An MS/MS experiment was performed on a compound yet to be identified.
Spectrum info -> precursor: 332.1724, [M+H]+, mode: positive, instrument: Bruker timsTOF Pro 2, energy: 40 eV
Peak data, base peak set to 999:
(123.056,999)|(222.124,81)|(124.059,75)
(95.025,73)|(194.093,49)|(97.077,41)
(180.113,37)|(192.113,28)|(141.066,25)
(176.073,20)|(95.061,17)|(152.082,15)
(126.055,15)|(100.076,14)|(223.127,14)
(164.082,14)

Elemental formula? C16H21N5O3
Give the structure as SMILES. C1C(c2nc(C3CC3)no2)OC(C)CN1C(=O)c1nccn1CC
